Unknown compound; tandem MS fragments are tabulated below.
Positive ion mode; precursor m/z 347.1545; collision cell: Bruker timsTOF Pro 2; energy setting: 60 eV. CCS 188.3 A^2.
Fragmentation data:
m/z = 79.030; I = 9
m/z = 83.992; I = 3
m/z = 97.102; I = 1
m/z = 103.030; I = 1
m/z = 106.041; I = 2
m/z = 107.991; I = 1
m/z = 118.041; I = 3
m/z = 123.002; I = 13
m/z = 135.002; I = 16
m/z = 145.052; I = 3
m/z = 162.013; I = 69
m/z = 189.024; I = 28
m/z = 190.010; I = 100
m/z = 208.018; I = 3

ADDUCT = [M+H]+
FRAGMENTS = 189.024 C8H5N4S+, 162.013 C7H4N3S+, 135.002 C6H3N2S+, 123.002 C5H3N2S+, 79.030 C4H3N2+
FORMULA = C17H22N4O2S
GROUPS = amide, thiazole
SMILES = CC1CCCCC1OCCNC(=O)c1csc(-c2cnccn2)n1
